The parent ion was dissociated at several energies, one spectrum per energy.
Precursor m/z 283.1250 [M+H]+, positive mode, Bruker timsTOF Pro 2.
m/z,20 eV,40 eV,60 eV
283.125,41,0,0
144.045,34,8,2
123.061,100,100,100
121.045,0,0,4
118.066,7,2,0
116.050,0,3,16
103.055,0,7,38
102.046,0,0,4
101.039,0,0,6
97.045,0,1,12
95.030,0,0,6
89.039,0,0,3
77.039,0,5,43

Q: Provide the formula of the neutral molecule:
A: C17H15FN2O
Q: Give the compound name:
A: N-[(4-fluoro-3-methylphenyl)methyl]-1H-indole-6-carboxamide
Q: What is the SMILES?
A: Cc1cc(CNC(=O)c2ccc3cc[nH]c3c2)ccc1F
